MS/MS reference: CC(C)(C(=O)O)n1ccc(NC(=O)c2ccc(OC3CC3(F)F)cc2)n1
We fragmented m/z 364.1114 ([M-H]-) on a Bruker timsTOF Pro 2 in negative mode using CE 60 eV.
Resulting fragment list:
81.0335: 17%, 92.0271: 13%, 93.0354: 100%, 108.0207: 54%, 118.0290: 3%, 134.0352: 2%, 162.0570: 4%, 184.0517: 3%, 187.0495: 3%, 200.0469: 5%, 202.0615: 3%, 228.0785: 8%
Ion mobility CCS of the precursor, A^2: 176.7
